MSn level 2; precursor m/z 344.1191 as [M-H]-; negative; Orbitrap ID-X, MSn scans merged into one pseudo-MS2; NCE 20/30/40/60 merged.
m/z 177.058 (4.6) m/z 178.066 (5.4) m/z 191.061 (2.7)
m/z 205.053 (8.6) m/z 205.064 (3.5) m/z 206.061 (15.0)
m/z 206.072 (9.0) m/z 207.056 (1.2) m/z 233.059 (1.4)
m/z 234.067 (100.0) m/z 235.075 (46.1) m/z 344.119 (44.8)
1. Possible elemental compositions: C11H22F3N5S2 (-1.4 ppm), C14H24N3O3PS (-3.5 ppm), C21H16FN3O (-4.0 ppm); 30 CHNOPSFCl formulas within 5 ppm
2. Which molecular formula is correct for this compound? C21H16FN3O
3. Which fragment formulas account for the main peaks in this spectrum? 235.075 C14H9N3O-, 234.067 C14H8N3O-, 206.072 C13H8N3-
4. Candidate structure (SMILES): Fc1ccc(COc2cccc(-c3[nH]ncc3-c3ccncc3)c2)cc1
5. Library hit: LolCDE-IN-1
